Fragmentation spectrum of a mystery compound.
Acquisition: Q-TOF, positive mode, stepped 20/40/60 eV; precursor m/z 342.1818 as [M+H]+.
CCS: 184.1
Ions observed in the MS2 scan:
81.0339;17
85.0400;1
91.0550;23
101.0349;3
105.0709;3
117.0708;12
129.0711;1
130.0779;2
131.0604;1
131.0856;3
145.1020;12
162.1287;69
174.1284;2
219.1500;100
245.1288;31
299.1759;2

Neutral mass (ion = [M+H]+): 342.1818 - 1.0073 = 341.1745 Da.
Elemental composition C19H23N3O3 (+1.7 ppm, RDBE 10), picked from 40 formulas within 10 ppm.
What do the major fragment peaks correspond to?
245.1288 C14H17N2O2+, loss of C5H7NO
219.1500 C13H19N2O+, loss of C6H5NO2
162.1287 C11H16N+, loss of C8H8N2O3
91.0550 C7H7+, loss of C12H17N3O3; benzyl/tropylium
81.0339 C5H5O+, loss of C14H19N3O2
Give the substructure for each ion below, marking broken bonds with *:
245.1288 *C(=O)CNC(=O)N1CCC(Cc2ccccc2)C1
219.1500 *CNC(=O)N1CCC(Cc2ccccc2)C1
162.1287 *N1CCC(Cc2ccccc2)C1
91.0550 *Cc1ccccc1
Final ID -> O=C(CNC(=O)N1CCC(Cc2ccccc2)C1)NCc1ccco1 | C19H23N3O3
